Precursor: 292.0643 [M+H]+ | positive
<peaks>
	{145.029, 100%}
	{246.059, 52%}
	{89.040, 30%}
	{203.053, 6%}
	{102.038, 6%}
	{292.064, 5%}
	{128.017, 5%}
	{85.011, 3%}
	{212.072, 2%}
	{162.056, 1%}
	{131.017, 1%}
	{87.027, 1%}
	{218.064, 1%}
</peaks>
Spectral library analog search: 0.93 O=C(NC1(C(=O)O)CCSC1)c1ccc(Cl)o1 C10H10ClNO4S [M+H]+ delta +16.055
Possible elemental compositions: C12H7F2N5O2 (+0.8 ppm), C14H13NO4S (+1.7 ppm), C6H18ClN5O2S2 (-6.9 ppm); 47 CHNOPSFCl formulas within 10 ppm
Top-ranked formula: C14H13NO4S
Identify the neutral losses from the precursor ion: CH2O2 (formic acid (or H2O + CO)) to 246.059
Report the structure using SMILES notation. O=C(NC1(C(=O)O)CCSC1)c1cc2ccccc2o1
Which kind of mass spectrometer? Bruker timsTOF Pro 2
Which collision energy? stepped 20/40/60 eV
CCS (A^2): 162.8
